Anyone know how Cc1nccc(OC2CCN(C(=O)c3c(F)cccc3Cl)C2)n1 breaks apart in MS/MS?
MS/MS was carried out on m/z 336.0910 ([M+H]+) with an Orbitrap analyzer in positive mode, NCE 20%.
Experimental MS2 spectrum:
111.055 100
156.985 43
226.043 38
336.091 9
